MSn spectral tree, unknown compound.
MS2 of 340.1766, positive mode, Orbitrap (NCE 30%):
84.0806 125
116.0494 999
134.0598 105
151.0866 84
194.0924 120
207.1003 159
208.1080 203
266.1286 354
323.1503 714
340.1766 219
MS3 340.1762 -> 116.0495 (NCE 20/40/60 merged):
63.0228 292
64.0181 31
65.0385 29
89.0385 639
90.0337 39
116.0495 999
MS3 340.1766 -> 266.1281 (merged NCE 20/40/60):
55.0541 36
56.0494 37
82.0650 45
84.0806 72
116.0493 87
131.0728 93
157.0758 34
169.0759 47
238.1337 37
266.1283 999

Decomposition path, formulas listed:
C18H22N5O2+ -(C10H16N4O2)-> C8H6N+
C18H22N5O2+ -(C2H6N2O)-> C16H16N3O+
What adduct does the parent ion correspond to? [M+H]+
Molecular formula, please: C18H21N5O2
Which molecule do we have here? Alogliptin
Deduced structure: Cn1c(=O)cc(N2CCCC(N)C2)n(Cc2ccccc2C#N)c1=O
